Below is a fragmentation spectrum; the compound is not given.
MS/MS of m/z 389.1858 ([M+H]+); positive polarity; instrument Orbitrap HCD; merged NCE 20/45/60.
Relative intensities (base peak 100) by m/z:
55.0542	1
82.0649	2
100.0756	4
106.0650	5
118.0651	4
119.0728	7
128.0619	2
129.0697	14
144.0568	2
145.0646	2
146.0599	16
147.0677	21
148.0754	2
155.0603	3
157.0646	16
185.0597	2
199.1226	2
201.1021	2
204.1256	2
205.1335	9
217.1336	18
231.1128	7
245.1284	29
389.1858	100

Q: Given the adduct [M+H]+, what is the neutral mass? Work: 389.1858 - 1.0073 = 388.1785 Da.
Of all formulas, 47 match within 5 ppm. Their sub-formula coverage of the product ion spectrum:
C24H24N2O3 -0.4 ppm, 100%
C19H25ClN6O +1.8 ppm, 100%
C18H25N6O2P +2.2 ppm, 100%
C21H25FN2O4 -3.4 ppm, 100%
Rather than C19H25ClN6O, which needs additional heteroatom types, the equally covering C24H24N2O3 is selected (-0.4 ppm, RDBE 14).
How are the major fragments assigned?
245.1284 C14H17N2O2+, loss of C10H8O
231.1128 C13H15N2O2+, loss of C11H10O
217.1336 C13H17N2O+, loss of C11H8O2
205.1335 C12H17N2O+, loss of C12H8O2
157.0646 C11H9O+, loss of C13H16N2O2
147.0677 C9H9NO+, loss of C15H16NO2
146.0599 C9H8NO+, loss of C15H17NO2
129.0697 C10H9+, loss of C14H16N2O3
119.0728 C8H9N+, loss of C16H16NO3
The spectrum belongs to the C24H24N2O3 compound Cc1cc(NC(=O)COc2ccc3ccccc3c2)ccc1N1CCCCC1=O.
